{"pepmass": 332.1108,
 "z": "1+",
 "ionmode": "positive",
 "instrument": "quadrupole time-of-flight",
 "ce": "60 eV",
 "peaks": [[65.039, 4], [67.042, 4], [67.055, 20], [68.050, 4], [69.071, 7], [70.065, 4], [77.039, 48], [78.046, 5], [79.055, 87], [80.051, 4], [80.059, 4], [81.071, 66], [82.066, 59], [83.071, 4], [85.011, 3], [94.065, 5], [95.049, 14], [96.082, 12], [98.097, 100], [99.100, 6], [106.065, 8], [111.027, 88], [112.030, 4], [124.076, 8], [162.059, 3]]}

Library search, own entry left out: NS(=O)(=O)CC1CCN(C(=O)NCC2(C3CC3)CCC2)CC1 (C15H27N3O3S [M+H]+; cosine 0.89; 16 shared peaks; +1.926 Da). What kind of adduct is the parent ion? [M+H]+. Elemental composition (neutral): C13H21N3O3S2. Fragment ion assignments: 111.027 C6H7S+, 98.097 C6H12N+, 79.055 C6H7+. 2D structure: NS(=O)(=O)CC1CCN(C(=O)NCCc2cccs2)CC1.
